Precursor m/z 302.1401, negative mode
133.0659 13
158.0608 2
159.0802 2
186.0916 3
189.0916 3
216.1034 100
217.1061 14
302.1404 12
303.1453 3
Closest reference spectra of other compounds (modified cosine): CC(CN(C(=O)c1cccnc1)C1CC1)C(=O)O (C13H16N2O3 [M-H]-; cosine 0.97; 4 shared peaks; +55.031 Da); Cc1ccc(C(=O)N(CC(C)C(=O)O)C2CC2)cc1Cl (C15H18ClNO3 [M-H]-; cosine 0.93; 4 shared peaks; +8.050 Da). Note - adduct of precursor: [M-H]-. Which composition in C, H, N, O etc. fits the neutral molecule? C17H21NO4. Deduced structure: CC(CN(C(=O)c1ccc2c(c1)CCOC2)C1CC1)C(=O)O. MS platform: Bruker timsTOF Pro 2. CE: stepped 20/40/60 eV. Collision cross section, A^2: 175.7.
